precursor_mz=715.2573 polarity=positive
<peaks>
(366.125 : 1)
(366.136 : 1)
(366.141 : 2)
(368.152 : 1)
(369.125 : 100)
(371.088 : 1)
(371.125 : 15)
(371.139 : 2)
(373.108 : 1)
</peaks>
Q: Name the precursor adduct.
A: [2M+Na]+
Q: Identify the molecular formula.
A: C18H22N2O3S
Q: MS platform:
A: Bruker timsTOF Pro 2
Q: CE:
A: 40 eV
Q: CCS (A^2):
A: 258.6
